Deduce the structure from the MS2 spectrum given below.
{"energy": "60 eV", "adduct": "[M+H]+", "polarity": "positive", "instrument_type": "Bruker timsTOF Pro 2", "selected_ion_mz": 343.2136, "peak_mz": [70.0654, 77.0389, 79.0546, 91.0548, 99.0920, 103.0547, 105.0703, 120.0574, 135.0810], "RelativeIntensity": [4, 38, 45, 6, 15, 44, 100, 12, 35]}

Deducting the [M+H]+ adduct from the precursor gives 343.2136 - 1.0073 = 342.2063 Da.
Got 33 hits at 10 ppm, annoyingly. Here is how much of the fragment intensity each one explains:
C12H26N10S +0.2 ppm, 100%
C19H26N4O2 +2.2 ppm, 100%
C14H27ClN8 +4.7 ppm, 100%
C14H24F2N8 -8.4 ppm, 100%
No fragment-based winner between C19H26N4O2 and C12H26N10S; C19H26N4O2 is assigned (+2.2 ppm, RDBE 9).
Identify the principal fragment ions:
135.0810 C9H11O+, loss of C10H16N4O
105.0703 C8H9+, loss of C11H18N4O2
103.0547 C8H7+, loss of C11H20N4O2
79.0546 C6H7+, loss of C13H20N4O2
77.0389 C6H5+, loss of C13H22N4O2; phenyl
Q: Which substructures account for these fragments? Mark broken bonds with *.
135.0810 *C(C)c1ccccc1OC
105.0703 *c1ccccc1C(*)C
103.0547 *c1ccccc1C(*)C
79.0546 *c1ccccc1*
Confirmed: COc1ccccc1C(C)N1CCN(Cc2nnc(C3CC3)o2)CC1 (C19H26N4O2).
